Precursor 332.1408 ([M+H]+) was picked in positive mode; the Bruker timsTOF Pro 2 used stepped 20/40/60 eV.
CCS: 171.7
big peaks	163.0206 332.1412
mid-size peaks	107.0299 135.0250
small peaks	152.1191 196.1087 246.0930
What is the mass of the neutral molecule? 331.1332. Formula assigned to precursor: C17H19FN3O3+. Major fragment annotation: 246.0930 C14H13FNO2+; 163.0206 C9H4FO2+; 135.0250 C8H4FO+; 107.0299 C7H4F+. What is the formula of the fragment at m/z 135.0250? C8H4FO+. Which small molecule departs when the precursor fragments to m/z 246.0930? C3H6N2O. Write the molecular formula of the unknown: C17H18FN3O3. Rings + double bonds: 10. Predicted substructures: amide; urea; benzene ring; piperidine; furan; aryl fluoride. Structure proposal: O=C1NCCN1C1CCCN(C(=O)c2ccc(F)c3occc23)C1.
